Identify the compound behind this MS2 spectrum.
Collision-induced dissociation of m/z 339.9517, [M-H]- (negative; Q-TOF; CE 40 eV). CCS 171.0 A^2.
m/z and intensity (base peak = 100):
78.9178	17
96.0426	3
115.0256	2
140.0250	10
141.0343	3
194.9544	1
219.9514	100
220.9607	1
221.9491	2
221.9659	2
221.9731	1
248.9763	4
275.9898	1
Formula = C10H8BrN5O2S
Smiles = Cn1ncnc1NS(=O)(=O)c1cccc(Br)c1C#N
